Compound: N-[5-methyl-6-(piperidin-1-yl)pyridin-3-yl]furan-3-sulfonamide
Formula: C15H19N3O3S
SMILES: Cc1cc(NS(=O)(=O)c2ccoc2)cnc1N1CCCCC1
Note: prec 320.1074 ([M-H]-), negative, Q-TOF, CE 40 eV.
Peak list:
Peak m/z|abundance %|Annotation
63.962|4|O2S-
129.973|8|
130.981|67|C4H3O3S-
132.057|16|C7H6N3-
149.060|4|
159.081|8|
174.067|3|
175.124|6|C11H15N2-
184.089|9|
188.119|8|C11H14N3-
189.127|29|
218.130|98|
226.135|10|
241.121|4|
242.131|5|
251.037|35|C10H9N3O3S-
262.029|4|C11H8N3O3S-
264.046|4|C11H10N3O3S-
276.045|50|C12H10N3O3S-
320.108|100|C15H18N3O3S-
Ion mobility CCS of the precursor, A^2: 189.9
